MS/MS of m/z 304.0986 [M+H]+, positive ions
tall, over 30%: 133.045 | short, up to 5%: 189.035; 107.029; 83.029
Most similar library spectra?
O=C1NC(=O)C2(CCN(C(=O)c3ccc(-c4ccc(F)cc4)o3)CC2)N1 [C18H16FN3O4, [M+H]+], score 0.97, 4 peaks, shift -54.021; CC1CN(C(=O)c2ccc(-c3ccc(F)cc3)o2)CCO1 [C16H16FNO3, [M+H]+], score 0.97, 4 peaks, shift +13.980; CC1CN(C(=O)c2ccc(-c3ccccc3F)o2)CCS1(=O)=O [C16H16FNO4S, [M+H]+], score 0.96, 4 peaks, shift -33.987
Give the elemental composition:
C16H14FNO4
For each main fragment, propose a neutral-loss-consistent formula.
189.035 C11H6FO2+, 133.045 C9H6F+
Ring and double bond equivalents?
10
Predicted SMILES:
O=C(O)C1CCCN1C(=O)c1ccc(-c2ccccc2F)o1
Proposed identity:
1-[5-(2-fluorophenyl)furan-2-carbonyl]pyrrolidine-2-carboxylic acid
Which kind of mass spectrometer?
Bruker timsTOF Pro 2
CE:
60 eV
CCS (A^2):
166.1
